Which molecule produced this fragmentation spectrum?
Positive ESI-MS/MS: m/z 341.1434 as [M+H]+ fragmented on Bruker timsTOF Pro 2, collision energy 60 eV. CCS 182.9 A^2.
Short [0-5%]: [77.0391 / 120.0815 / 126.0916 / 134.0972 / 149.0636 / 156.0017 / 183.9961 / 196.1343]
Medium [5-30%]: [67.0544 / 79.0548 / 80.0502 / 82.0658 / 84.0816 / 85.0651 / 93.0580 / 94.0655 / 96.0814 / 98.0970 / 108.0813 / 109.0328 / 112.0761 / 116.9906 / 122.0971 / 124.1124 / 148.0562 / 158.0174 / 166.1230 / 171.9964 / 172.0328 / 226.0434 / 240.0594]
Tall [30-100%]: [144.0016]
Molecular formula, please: C17H22ClFN2O2. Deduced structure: O=C(Nc1ccc(F)c(Cl)c1)C1CCN(CC2CCCO2)CC1. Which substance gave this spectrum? N-(3-chloro-4-fluorophenyl)-1-[(oxolan-2-yl)methyl]piperidine-4-carboxamide.
